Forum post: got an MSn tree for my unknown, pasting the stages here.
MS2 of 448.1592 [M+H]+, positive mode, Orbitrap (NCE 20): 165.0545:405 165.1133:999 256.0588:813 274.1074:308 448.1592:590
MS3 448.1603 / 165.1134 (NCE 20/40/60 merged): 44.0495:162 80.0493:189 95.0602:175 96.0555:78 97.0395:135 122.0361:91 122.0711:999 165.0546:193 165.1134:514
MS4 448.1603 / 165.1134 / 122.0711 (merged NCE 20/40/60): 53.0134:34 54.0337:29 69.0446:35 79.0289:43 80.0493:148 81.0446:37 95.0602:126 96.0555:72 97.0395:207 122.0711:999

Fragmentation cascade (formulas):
C24H23FN5OS+, minus C16H10FNOS gives C8H13N4+, minus C2H5N gives C6H8N3+
Give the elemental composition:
C24H22FN5OS
Can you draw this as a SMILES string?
O=C(Cc1c(Sc2cccc(F)c2)[nH]c2ccccc12)N1CCN(c2ncccn2)CC1
Best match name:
2-{2-[(3-FLUOROPHENYL)SULFANYL]-1H-INDOL-3-YL}-1-[4-(PYRIMIDIN-2-YL)PIPERAZIN-1-YL]ETHAN-1-ONE
